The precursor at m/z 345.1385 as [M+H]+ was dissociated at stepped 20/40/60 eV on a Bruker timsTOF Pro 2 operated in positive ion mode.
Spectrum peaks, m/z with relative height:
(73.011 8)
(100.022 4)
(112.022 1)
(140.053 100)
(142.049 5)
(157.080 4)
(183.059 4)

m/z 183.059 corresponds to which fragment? C8H11N2OS+. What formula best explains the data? C17H20N4O2S. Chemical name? 1-[2-(4-cyanophenoxy)ethyl]-3-[2-(5-methyl-1,3-thiazol-2-yl)propan-2-yl]urea. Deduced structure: Cc1cnc(C(C)(C)NC(=O)NCCOc2ccc(C#N)cc2)s1.
